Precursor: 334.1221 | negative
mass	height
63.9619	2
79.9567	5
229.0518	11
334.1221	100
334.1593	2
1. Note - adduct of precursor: [M-H]-
2. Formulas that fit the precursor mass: C12H25F3NO2PS (-0.6 ppm), C14H23FNO5P (-1.2 ppm), C15H23ClFNO4 (-1.8 ppm), C16H21N3O3S (-2.9 ppm); 31 CHNOPSFCl formulas within 5 ppm
3. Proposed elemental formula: C16H21N3O3S
4. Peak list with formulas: 229.0518 C8H11N3O3S-, 79.9567 O3S-
5. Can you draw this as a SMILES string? Cc1cccc(CS(=O)(=O)Nc2cnn(C3CCOCC3)c2)c1
6. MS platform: Orbitrap ID-X
7. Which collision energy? NCE 20
